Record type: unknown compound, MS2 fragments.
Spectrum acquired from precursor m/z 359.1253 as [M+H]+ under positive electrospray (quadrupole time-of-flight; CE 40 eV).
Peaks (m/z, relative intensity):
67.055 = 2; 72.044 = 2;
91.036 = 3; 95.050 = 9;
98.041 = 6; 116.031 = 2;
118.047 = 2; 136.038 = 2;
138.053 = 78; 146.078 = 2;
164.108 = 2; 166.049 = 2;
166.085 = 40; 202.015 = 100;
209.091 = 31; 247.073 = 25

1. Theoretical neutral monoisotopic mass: 358.1174
2. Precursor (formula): C13H22F3N2O4S+
3. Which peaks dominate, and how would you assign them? 202.015 C5H7F3NO2S+, 166.085 C7H11F3N+, 138.053 C5H7F3N+
4. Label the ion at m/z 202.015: C5H7F3NO2S+
5. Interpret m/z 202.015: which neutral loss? C8H15NO2
6. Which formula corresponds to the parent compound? C13H21F3N2O4S
7. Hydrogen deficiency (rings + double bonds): 3
8. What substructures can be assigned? amide; alcohol; sulfonamide; pyrrolidine; trifluoromethyl
9. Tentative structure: O=S(=O)(C1CN(C(=O)C(O)C2CCC2)CC1C(F)(F)F)N(C)C
